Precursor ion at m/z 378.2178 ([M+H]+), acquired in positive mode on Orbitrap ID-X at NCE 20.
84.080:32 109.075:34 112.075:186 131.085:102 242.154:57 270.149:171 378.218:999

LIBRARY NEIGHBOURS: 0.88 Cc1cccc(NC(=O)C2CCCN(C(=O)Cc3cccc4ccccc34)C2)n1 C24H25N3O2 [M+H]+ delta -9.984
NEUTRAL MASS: 377.2103
CANDIDATE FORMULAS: C16H32F4NO2P (-0.4 ppm), C23H27N3O2 (+0.5 ppm), C21H32NO3P (-3.9 ppm); 23 CHNOPSFCl formulas within 5 ppm
FORMULA: C23H27N3O2
PRECURSOR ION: C23H28N3O2+
SMILES: Cc1ccc(NC(=O)C2CCCN(C(=O)C3(c4ccccc4)CCC3)C2)nc1
